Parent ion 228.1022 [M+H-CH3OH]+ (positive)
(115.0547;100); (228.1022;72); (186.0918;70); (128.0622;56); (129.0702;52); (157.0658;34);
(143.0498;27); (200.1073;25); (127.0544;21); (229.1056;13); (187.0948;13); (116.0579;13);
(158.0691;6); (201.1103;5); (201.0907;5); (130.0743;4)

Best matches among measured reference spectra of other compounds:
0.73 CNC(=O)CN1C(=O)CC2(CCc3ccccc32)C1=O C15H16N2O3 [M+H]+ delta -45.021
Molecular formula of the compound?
C15H17NO3
Which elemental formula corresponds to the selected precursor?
C14H14NO2+
Structure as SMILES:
COCCN1C(=O)CC2(CCc3ccccc32)C1=O
Instrument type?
Bruker timsTOF Pro 2
Energy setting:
stepped 20/40/60 eV
Collision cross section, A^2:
148.2
